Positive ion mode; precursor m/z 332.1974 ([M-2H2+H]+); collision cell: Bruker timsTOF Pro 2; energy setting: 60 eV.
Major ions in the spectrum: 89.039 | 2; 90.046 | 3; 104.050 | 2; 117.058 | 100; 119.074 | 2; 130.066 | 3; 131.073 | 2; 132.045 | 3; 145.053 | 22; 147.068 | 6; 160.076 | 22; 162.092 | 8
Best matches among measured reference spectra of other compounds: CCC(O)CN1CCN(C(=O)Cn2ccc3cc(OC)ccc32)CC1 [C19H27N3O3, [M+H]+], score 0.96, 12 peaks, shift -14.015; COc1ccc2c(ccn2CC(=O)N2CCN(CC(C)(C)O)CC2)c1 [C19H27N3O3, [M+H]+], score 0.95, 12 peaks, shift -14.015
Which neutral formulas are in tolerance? C18H29N3O3 (+1.6 ppm), C16H31F2N3S (+2.2 ppm), C17H34ClNO3 (-3.9 ppm), C13H30ClN7O (+4.1 ppm), C13H27F2N7O (-9.2 ppm); 16 CHNOPSFCl formulas within 10 ppm
Molecular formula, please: C18H29N3O3
Key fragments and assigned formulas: 162.092 C10H12NO+; 160.076 C10H10NO+; 147.068 C9H9NO+; 145.053 C9H7NO+; 130.066 C9H8N+; 117.058 C8H7N+
m/z 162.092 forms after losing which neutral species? C8H14N2O2
Propose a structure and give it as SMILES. COc1cc(C)c(CN2CCCC(O)(CC(=O)N(C)C)C2)c(C)n1
